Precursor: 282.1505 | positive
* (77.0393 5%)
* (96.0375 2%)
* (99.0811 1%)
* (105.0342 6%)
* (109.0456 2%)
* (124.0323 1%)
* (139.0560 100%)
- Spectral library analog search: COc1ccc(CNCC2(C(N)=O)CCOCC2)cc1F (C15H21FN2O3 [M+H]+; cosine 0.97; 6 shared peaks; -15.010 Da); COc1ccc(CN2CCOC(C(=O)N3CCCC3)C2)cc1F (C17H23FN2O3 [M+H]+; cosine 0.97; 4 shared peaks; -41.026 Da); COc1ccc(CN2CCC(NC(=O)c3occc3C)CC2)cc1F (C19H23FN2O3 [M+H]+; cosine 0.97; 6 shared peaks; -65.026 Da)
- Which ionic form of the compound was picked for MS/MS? [M+H]+
- Neutral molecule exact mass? 281.1427
- Which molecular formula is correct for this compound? C15H20FNO3
- Give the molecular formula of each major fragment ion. 139.0560 C8H8FO+
- Which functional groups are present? amide, methoxy, benzene ring, aryl fluoride
- Compound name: N-[(3-fluoro-4-methoxyphenyl)methyl]-2-methyloxane-3-carboxamide
- Structure, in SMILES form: C(NC(=O)C1CCCOC1C)c1ccc(OC)c(F)c1
- MS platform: Bruker timsTOF Pro 2
- Which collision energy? 40 eV
- CCS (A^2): 168.1
